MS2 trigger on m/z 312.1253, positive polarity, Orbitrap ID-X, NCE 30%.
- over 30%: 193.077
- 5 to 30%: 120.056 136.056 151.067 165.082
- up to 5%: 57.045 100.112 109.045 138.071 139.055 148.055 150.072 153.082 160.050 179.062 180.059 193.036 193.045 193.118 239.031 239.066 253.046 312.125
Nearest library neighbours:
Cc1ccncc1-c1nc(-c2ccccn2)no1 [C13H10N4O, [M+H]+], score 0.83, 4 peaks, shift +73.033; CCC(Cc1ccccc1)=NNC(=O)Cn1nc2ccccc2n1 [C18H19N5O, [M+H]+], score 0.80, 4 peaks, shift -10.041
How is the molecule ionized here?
[M+H]+
Best-fit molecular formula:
C16H14FN5O
Main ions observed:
193.077 C10H10FN2O+, 165.082 C9H10FN2+, 120.056 C6H6N3+
Seeing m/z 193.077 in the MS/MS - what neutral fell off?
C6H5N3
Compound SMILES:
CC(=NNC(=O)Cn1nc2ccccc2n1)c1ccc(F)cc1
